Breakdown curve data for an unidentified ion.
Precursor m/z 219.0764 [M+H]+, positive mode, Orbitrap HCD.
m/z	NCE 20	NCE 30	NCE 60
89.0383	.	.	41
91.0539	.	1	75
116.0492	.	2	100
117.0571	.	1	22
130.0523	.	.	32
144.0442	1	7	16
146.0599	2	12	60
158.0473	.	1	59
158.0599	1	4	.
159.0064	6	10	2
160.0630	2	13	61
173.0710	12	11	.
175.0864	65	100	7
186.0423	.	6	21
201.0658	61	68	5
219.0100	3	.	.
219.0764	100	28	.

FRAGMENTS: 201.0658 C11H9N2O2+, 186.0423 C10H6N2O2+, 175.0864 C10H11N2O+, 173.0710 C10H9N2O+, 160.0630 C9H8N2O+, 158.0473 C9H6N2O+, 144.0442 C9H6NO+, 130.0523 C8H6N2+
FORMULA: C11H10N2O3
SMILES: Cn1nc(CC(=O)O)c2ccccc2c1=O
